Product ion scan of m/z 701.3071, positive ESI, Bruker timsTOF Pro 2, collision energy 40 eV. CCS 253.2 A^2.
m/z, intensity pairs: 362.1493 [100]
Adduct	[2M+Na]+
Formula	C19H21N3O3
Precursor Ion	C38H42N6NaO6+
